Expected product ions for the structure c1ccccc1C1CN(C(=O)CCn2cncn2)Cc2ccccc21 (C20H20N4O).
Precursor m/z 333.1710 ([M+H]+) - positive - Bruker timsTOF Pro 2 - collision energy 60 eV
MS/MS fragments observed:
high (over 30%): [115.0550 [C9H7+] / 178.0784 [C14H10+]]
mid (5 to 30%): [91.0549 [C7H7+] / 165.0706 [C13H9+] / 191.0857 [C15H11+] / 193.1015 [C15H13+]]
low (up to 5%): [128.0626 / 130.0660 [C9H8N+] / 152.0627 / 177.0693 [C14H9+] / 192.0921]
Collision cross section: 179.4
